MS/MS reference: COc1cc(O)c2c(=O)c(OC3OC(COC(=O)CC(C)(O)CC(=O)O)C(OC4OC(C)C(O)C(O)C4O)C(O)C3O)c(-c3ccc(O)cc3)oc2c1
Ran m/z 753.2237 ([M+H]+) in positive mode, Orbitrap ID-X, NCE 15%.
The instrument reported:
s [> 30 %]: 301.071. m [5–30 %]: 307.103. w [≤ 5 %]: 607.167, 289.092.
